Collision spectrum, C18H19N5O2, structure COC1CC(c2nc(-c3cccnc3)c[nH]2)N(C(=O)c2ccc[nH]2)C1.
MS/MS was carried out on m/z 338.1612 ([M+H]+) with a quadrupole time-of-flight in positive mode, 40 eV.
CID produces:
• 94.029:142
• 100.076:68
• 119.061:29
• 135.056:26
• 146.072:848
• 169.077:23
• 172.088:77
• 184.088:101
• 196.088:999
• 213.114:195
• 245.141:54
Ion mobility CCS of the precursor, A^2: 181.5
